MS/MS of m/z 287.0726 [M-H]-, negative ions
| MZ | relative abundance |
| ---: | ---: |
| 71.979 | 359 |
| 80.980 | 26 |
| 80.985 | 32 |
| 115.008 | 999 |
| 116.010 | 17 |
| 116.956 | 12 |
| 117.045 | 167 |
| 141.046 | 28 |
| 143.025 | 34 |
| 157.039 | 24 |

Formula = C12H12N6OS
Groups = amide, nitrile, thioether, benzene ring
Smiles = Cn1nnnc1SCCC(=O)Nc1ccccc1C#N
Instrument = Bruker timsTOF Pro 2
Collision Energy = 60 eV
Ccs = 167.1
